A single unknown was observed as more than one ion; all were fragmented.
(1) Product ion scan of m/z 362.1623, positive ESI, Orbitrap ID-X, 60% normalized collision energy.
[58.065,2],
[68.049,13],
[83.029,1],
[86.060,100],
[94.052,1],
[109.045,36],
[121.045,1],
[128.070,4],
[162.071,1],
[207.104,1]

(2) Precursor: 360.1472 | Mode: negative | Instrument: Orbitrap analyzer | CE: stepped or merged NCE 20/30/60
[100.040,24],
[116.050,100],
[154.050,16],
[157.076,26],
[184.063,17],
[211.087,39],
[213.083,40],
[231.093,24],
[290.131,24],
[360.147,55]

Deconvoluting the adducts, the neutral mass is 361.1550 from 362.1623 as [M+H]+; 361.1545 from 360.1472 as [M-H]-.
Question: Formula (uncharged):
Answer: C17H20FN5O3
Question: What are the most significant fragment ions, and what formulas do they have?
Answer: from the [M+H]+ precursor, 128.070 C6H10NO2+; 109.045 C7H6F+; 86.060 C4H8NO+; 68.049 C4H6N+
Question: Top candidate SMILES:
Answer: CC(=O)N1CC(O)CC1C(=O)Nc1nnn(Cc2ccccc2F)c1C
